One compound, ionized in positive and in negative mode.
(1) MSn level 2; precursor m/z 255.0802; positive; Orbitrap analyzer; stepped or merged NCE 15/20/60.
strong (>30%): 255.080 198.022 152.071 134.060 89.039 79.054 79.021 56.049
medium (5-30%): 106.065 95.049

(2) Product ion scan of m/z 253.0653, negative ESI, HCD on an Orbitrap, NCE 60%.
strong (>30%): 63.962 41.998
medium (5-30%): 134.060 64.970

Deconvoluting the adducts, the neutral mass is 254.0729 from 255.0802 as [M+H]+, 254.0726 from 253.0653 as [M-H]-.
{"formula": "C11H14N2O3S", "fragments": "from the [M+H]+ precursor, 198.022 C8H8NO3S+, 134.060 C8H8NO+, 106.065 C7H8N+, 89.039 C7H5+, 56.049 C3H6N+", "smiles": "c1(C)ccc(S(=O)(=O)NC2CC2)cc1C(N)=O"}
